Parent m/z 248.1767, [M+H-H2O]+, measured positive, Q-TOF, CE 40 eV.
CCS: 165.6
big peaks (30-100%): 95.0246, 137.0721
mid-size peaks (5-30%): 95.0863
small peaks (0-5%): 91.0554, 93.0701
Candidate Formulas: C11H24FN3O3 (-0.7 ppm), C13H28ClNO2 (-3.3 ppm), C14H23N3O2 (+3.6 ppm); 8 CHNOPSFCl formulas within 10 ppm
Formula: C14H23N3O2
Smiles: CC(C)n1ccc(C(=O)NCC2(O)CCCC2C)n1
Name: N-[(1-hydroxy-2-methylcyclopentyl)methyl]-1-(propan-2-yl)-1H-pyrazole-3-carboxamide
